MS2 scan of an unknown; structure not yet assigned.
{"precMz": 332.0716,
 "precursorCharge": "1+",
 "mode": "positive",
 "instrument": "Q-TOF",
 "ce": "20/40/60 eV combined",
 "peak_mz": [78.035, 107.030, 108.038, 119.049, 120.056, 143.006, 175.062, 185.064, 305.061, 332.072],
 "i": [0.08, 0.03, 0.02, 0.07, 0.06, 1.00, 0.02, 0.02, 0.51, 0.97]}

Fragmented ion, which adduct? [M+H]+. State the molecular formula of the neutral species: C15H11ClFN5O. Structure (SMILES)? O=C(NCc1ccc(F)c(Cl)c1)c1ccnc(-n2cncn2)c1.
